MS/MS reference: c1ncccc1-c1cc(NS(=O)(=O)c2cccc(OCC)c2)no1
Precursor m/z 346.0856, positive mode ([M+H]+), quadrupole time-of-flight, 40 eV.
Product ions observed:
79.0422 6 | 105.0452 11 | 117.0454 5 | 121.0401 63 | 144.0564 3 | 160.0510 6 | 161.0587 100
